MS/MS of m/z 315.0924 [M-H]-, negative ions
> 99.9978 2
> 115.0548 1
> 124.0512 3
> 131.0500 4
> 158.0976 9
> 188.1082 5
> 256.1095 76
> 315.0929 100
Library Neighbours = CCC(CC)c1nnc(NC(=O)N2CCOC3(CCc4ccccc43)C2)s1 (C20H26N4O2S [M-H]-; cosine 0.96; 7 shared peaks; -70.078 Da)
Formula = C15H16N4O2S
Fragments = 188.1082 C12H14NO-, 158.0976 C11H12N-, 131.0500 C9H7O-
Groups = urea, benzene ring, morpholine
Smiles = O=C(Nc1nncs1)N1CCOC2(CCc3ccccc32)C1
Instrument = Bruker timsTOF Pro 2
Collision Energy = 20/40/60 eV combined
Ccs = 175.8
